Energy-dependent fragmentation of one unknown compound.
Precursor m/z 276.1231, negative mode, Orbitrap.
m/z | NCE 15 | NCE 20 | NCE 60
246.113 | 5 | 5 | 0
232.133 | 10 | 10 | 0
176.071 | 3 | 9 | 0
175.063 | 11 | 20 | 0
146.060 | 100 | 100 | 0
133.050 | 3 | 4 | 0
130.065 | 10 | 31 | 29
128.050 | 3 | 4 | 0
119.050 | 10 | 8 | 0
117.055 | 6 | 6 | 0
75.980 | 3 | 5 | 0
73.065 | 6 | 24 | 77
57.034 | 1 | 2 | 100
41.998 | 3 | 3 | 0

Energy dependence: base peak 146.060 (C9H8NO-) at low CE -> 57.034 (C3H5O-) at high CE.
adduct: [M-H]-
formula: C15H19NO4
smiles: O=C(O)C1c2ccccc2CCN1C(=O)OC(C)(C)C
